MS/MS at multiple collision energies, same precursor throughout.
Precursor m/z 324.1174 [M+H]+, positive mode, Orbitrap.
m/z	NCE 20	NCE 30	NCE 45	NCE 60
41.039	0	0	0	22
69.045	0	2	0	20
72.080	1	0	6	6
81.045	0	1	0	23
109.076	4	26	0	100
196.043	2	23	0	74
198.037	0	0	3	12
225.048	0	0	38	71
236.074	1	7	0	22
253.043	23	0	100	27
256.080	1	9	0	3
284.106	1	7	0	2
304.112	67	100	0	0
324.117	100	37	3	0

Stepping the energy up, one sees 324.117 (C13H13F3N7+) lose its lead to 109.076 (C6H9N2+).
1. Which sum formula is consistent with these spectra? C13H12F3N7
2. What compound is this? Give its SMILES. c1cc(N2CC(Cn3ccnc3)C2)nn2c(C(F)(F)F)nnc12
